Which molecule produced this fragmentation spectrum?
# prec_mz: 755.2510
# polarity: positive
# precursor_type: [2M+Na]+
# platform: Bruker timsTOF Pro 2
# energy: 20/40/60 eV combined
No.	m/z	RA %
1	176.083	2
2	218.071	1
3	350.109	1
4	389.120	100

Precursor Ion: C34H34F6N8NaO4+
Formula: C17H17F3N4O2
Rdbe: 10
Groups: amide, benzene ring, pyrrolidine, aryl fluoride
Smiles: O=C(NCc1c(F)cccc1OC(F)F)c1ccc(N2CCCC2)nn1
